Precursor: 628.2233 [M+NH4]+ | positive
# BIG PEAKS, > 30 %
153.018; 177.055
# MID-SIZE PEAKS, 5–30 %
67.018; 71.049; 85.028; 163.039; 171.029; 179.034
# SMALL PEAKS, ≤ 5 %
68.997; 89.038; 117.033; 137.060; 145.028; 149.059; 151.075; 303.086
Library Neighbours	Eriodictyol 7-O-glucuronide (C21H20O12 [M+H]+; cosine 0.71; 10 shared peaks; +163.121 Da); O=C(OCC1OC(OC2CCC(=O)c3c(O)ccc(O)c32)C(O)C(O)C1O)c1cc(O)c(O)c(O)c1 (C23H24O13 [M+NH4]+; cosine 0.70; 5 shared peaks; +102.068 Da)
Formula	C28H34O15
Fragments	179.034 C9H7O4+, 177.055 C10H9O3+, 171.029 C7H7O5+, 163.039 C9H7O3+, 153.018 C7H5O4+, 85.028 C4H5O2+, 71.049 C4H7O+, 67.018 C4H3O+
Groups	ketone, phenol, alcohol, methoxy, glycoside, benzene ring
Name	hesperidin
Smiles	C1(COC2OC(C)C(O)C(O)C2O)OC(Oc2cc(O)c3c(c2)OC(c2ccc(OC)c(O)c2)CC3=O)C(O)C(O)C1O
Reported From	Citrus reticulata, Citrus deliciosa, Citrus unshiu and 55 more
Instrument	Orbitrap ID-X
Collision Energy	60% (normalized)
